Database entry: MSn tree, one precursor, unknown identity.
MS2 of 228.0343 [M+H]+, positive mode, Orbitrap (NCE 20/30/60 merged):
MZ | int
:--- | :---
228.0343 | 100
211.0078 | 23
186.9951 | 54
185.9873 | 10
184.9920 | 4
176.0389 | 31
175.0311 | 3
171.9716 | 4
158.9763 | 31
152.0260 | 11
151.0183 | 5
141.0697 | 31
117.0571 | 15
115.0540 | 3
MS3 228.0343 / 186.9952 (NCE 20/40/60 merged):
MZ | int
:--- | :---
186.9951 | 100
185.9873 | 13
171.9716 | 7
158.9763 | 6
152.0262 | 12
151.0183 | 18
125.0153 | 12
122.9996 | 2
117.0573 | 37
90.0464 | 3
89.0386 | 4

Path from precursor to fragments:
C11H12Cl2N+, minus C3H5 gives C8H7Cl2N+
formula	C11H11Cl2N
smiles	c1(Cl)cc(C23CNCC2C3)ccc1Cl
name	Amitifadine
